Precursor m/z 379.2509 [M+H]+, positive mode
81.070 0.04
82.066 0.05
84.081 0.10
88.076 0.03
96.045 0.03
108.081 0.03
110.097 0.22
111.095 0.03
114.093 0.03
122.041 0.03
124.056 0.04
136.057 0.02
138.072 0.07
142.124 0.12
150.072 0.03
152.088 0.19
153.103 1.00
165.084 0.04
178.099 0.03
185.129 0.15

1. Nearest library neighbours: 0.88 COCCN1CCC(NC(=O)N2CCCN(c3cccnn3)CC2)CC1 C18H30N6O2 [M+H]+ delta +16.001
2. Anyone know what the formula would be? C20H31FN4O2
3. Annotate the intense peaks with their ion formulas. 185.129 C9H17N2O2+, 152.088 C9H11FN+, 142.124 C8H16NO+, 110.097 C7H12N+, 84.081 C5H10N+
4. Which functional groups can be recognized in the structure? methoxy; tertiary amine; aniline nitrogen; urea; benzene ring; piperidine; piperazine
5. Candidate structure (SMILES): COCCN1CCC(NC(=O)N2CCN(c3ccccc3F)CC2C)CC1
6. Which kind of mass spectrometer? Bruker timsTOF Pro 2
7. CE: 60 eV
8. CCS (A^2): 196.6
